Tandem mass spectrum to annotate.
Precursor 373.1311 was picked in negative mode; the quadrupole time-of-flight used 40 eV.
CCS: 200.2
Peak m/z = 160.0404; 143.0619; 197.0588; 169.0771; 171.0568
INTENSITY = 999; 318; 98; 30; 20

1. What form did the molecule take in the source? [M-H]-
2. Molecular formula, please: C21H18N4O3
3. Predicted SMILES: CC(NC(=O)c1ccc2c(c1)C(=O)N(C)C2=O)c1ccc(-n2ccnc2)cc1
